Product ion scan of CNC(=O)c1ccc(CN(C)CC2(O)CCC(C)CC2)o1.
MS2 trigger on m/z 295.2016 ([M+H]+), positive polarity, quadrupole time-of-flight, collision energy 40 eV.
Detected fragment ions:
peak_mz	Abundance	Annotation
79.018	13	C5H3O+
81.034	18	C5H5O+
82.065	4	C5H8N+
97.028	6	C5H5O2+
110.060	84	C6H8NO+
138.055	100	C7H8NO2+
CCS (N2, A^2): 168.0
